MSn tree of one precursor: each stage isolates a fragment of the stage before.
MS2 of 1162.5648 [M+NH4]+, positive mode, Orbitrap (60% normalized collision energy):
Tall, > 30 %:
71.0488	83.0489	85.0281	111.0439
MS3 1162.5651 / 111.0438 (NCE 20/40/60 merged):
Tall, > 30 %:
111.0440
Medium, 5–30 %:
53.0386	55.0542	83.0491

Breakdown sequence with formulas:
C55H88NO25+, minus C49H81NO23 gives C6H7O2+
Determine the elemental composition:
C55H84O25
State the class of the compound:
Prenol lipids / Terpene glycosides
Which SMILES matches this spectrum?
CC(=O)OC1C(C)OC(OC(=O)C23CCC(C)(C)CC2C2=CCC4C5(C)CC(O)C(OC6OC(C(=O)O)C(O)C(O)C6O)C(C)(C(=O)O)C5CCC4(C)C2(C)CC3)C(OC2OC(C)C(O)C(O)C2O)C1OC1OCC(O)(CO)C1O
